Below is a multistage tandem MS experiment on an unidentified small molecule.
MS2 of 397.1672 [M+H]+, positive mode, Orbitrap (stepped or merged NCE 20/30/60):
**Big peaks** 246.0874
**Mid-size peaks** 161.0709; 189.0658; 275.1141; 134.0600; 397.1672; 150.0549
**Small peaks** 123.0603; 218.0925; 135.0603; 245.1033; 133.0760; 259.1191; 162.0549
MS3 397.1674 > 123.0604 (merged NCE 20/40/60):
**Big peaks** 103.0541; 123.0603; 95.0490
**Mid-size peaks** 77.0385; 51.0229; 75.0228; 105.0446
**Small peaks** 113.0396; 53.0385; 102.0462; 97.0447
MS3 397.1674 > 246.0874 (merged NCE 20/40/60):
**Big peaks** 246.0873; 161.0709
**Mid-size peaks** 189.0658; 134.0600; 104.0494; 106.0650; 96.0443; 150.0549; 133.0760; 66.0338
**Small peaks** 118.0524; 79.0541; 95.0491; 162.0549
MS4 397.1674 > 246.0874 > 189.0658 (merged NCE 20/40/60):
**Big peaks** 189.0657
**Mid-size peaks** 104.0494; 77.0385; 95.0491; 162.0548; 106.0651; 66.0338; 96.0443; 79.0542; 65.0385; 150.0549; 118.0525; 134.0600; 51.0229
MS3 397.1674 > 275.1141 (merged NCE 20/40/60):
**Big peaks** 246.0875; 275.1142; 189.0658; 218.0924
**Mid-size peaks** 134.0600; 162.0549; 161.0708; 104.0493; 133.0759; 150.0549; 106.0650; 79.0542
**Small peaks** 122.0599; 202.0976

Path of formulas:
C21H22FN4O3+ -(C13H14N4O3)-> C8H8F+
C21H22FN4O3+ -(C9H10FN)-> C12H12N3O3+ -(C2H3NO)-> C10H9N2O2+
C21H22FN4O3+ -(C8H7F)-> C13H15N4O3+
Question: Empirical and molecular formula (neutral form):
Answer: C21H21FN4O3
Question: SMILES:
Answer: CCc1c(C(=O)N2CCC2c2cccc(F)c2)cnc2c1c(=O)n(C)c(=O)n2C
